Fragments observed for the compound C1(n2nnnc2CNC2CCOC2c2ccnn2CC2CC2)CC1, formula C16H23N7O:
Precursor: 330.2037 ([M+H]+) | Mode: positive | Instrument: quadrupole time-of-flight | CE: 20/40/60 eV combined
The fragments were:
330.205 / 43 = C16H24N7O+
302.198 / 24
220.145 / 45 = C12H18N3O+
204.125 / 16
202.134 / 12 = C12H16N3+
190.134 / 10 = C11H16N3+
166.098 / 25 = C8H12N3O+
165.114 / 100 = C8H13N4+
148.088 / 19 = C8H10N3+
138.103 / 14 = C7H12N3+
136.089 / 18 = C7H10N3+
135.092 / 41 = C8H11N2+
111.067 / 13 = C4H7N4+
107.061 / 16 = C6H7N2+
95.062 / 10 = C5H7N2+
81.045 / 34 = C4H5N2+
CCS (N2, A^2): 175.4
